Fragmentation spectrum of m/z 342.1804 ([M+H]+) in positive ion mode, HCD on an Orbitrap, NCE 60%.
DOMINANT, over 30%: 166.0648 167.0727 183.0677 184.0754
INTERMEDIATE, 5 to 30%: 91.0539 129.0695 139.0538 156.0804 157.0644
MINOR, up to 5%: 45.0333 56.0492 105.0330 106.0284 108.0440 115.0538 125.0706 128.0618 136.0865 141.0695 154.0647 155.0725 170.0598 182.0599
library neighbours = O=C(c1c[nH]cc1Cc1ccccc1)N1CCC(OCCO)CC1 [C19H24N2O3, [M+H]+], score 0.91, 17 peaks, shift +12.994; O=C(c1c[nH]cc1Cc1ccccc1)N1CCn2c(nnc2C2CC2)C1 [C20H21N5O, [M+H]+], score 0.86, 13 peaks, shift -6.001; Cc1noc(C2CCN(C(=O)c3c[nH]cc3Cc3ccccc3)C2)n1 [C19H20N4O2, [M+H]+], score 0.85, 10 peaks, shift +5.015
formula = C19H23N3O3
fragments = 184.0754 C12H10NO+; 183.0677 C12H9NO+; 167.0727 C12H9N+; 166.0648 C12H8N+; 156.0804 C11H10N+
smiles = COCC(=O)N1CCN(C(=O)c2c[nH]cc2Cc2ccccc2)CC1
